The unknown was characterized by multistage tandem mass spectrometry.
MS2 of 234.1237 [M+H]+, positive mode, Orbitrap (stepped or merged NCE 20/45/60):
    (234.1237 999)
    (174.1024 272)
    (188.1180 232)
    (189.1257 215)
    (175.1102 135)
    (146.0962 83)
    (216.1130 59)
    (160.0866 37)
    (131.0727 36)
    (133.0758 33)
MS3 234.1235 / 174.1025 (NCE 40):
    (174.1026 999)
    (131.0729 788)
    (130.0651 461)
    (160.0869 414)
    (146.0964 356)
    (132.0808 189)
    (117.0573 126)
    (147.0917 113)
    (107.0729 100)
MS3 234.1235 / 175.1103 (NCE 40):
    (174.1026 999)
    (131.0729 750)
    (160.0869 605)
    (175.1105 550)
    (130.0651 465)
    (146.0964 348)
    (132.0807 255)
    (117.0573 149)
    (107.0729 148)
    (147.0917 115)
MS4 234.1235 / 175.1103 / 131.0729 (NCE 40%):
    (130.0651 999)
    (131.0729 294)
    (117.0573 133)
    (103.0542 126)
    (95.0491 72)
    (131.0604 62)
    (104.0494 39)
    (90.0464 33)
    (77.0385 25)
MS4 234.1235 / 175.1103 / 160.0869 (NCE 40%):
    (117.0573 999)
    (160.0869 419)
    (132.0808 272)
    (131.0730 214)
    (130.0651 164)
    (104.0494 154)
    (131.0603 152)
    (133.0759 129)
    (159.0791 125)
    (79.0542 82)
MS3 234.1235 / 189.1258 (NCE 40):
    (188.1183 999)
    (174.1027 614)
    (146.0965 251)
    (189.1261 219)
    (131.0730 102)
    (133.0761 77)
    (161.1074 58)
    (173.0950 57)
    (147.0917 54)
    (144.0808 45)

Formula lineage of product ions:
C12H16N3O2+, minus C2H4O2 gives C10H12N3+
C12H16N3O2+, minus C2H3O2 gives C10H13N3+, minus CH4N2 gives C9H9N+
C12H16N3O2+, minus C2H3O2 gives C10H13N3+, minus CH3 gives C9H10N3+
C12H16N3O2+, minus CHO2 gives C11H15N3+
1. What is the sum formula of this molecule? C12H15N3O2
2. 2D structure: Cc1nc2c(c(C)nn2C)c(C)c1CC(=O)O
